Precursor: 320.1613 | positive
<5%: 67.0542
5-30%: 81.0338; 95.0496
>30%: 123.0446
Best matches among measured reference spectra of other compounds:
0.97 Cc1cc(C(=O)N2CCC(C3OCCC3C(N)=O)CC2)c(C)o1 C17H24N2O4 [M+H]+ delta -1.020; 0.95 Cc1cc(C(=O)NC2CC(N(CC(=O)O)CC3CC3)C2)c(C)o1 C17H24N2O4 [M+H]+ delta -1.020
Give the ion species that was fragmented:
[M+H]+
Mass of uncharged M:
319.1532
Which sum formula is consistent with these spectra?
C16H21N3O4
Main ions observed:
123.0446 C7H7O2+, 95.0496 C6H7O+, 81.0338 C5H5O+
Identify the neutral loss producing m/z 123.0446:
C9H15N3O2
Assigned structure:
Cc1cc(C(=O)N2CCOC(c3nnc(C(C)C)o3)C2)c(C)o1
Instrument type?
Bruker timsTOF Pro 2
Collision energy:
60 eV
CCS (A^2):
175.6
